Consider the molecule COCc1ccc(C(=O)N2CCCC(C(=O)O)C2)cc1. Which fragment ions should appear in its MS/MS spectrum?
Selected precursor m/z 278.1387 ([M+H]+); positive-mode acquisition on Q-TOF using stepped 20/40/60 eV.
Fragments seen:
  149.061: 100 C9H9O2+
  89.039: 52 C7H5+
  278.139: 6 C15H20NO4+
  260.129: 3 C15H18NO3+
  121.065: 3 C8H9O+
Collision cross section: 165.3
